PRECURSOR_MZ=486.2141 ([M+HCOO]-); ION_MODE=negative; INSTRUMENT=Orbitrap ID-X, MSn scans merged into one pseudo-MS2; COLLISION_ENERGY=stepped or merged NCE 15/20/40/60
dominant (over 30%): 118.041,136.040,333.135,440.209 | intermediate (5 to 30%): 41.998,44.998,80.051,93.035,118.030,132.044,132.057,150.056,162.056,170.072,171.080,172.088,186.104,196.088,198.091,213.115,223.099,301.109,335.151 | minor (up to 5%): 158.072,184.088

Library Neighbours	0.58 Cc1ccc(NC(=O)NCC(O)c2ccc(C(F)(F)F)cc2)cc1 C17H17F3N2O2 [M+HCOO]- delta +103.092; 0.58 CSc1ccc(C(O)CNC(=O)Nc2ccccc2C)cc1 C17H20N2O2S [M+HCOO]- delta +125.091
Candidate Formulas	C13H29ClF5N9 (+1.0 ppm), C26H27N5O2 (-1.3 ppm), C19H32FN7S2 (+3.2 ppm), C18H34ClF2N5OS (+4.2 ppm), C14H30F2N9O3P (-4.2 ppm); 51 CHNOPSFCl formulas within 5 ppm
Formula	C26H27N5O2
Fragments	440.209 C26H26N5O2-; 333.135 C19H17N4O2-; 213.115 C12H13N4-; 198.091 C11H10N4-; 172.088 C10H10N3-; 136.040 C7H6NO2-; 118.041 C6H4N3-; 41.998 CNO-
Diagnostic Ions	41.998 = cyanate
Class	Organoheterocyclic compounds / Piperidines
Smiles	COc1ccccc1C(=O)N1CCCC2(C1)Nc1cccnc1N=C2NCc1ccccc1
